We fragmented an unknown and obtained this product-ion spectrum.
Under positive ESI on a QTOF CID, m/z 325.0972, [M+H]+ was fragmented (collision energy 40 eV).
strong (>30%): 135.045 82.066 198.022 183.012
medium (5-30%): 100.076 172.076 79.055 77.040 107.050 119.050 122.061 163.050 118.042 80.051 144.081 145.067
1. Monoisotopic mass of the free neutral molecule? 324.0892
2. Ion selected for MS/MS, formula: C13H17N4O4S+
3. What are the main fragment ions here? 198.022 C8H8NO3S+; 183.012 C8H7O3S+; 135.045 C8H7O2+; 119.050 C8H7O+; 107.050 C7H7O+; 79.055 C6H7+; 77.040 C6H5+
4. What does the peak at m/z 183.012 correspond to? C8H7O3S+
5. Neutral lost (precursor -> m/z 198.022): C5H9N3O
6. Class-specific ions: 77.040 = phenyl
7. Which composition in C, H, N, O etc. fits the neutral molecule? C13H16N4O4S
8. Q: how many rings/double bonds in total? 8
9. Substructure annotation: carboxylic acid, sulfonamide, benzene ring
10. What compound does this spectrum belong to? 3-{[(1-ethyl-1H-1,2,3-triazol-4-yl)methyl]sulfamoyl}-5-methylbenzoic acid
11. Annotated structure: CCn1cc(CNS(=O)(=O)c2cc(C)cc(C(=O)O)c2)nn1
